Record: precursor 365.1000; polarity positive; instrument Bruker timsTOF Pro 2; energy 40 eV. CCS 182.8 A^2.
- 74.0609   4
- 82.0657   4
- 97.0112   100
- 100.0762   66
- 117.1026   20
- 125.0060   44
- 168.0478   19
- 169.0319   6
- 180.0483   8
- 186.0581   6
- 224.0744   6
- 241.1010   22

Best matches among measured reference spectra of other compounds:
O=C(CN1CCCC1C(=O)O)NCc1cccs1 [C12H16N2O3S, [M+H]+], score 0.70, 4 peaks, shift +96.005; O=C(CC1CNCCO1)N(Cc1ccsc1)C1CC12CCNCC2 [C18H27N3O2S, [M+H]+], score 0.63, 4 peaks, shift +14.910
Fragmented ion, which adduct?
[M+H]+
Neutral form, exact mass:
364.0915
What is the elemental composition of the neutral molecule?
C17H20N2O3S2
Looking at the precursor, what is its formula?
C17H21N2O3S2+
What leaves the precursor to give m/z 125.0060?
C11H16N2O2S
Proposed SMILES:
O=C(Cc1cccs1)NCC1CN(C(=O)Cc2cccs2)CCO1
Identify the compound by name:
2-(thiophen-2-yl)-N-({4-[2-(thiophen-2-yl)acetyl]morpholin-2-yl}methyl)acetamide
